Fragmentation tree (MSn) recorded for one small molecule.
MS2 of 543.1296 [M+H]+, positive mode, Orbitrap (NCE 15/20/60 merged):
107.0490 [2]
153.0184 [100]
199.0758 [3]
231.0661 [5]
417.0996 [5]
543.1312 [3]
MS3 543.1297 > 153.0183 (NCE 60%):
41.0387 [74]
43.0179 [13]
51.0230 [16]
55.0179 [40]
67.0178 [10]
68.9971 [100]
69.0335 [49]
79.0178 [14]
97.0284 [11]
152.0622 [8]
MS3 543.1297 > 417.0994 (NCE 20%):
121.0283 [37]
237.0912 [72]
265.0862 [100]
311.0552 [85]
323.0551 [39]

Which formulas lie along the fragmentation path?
C30H23O10+ -(C23H18O6)-> C7H5O4+
C30H23O10+ -(C6H6O3)-> C24H17O7+
Top-ranked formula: C30H22O10
Structure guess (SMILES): c1cc(C2Oc3cc(O)cc(O)c3C(=O)C2C2C(=O)c3c(O)cc(O)cc3OC2c2ccc(O)cc2)ccc1O
What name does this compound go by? Chamaejasmine
Detected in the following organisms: Stellera chamaejasme, Wikstroemia sikokiana, among others
